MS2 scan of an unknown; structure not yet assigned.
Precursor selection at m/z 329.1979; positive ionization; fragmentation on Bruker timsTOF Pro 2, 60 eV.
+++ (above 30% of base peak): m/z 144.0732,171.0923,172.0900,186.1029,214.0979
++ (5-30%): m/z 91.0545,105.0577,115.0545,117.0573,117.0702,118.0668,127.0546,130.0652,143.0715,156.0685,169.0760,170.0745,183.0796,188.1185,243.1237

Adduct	[M+H]+
Neutral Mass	328.1899
Fragments	214.0979 C12H12N3O+, 186.1029 C11H12N3+, 183.0796 C13H11O+, 171.0923 C11H11N2+, 156.0685 C10H8N2+
Formula	C18H24N4O2
Smiles	CC(=O)NC(C(=O)NC(C)c1ccc(-n2ccnc2)cc1)C(C)C
